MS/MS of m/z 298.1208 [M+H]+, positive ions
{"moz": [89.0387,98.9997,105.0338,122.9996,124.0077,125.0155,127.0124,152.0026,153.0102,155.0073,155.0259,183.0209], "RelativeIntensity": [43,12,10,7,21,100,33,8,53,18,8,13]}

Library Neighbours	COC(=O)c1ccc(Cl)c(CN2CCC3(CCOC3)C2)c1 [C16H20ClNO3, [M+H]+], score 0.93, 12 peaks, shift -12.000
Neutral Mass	297.1132
Candidate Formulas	C8H20ClN7OS (-1.1 ppm), C15H20ClNO3 (+1.2 ppm), C8H16F5N3O3 (+7.9 ppm), C10H17F6NO2 (-9.5 ppm); 30 CHNOPSFCl formulas within 10 ppm
Formula	C15H20ClNO3
Groups	ester, methoxy, tertiary amine, benzene ring, aryl chloride
Smiles	COC(=O)c1ccc(Cl)c(CN(C)CC2CCOC2)c1
Instrument	Bruker timsTOF Pro 2
Collision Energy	60 eV
Ccs	166.2
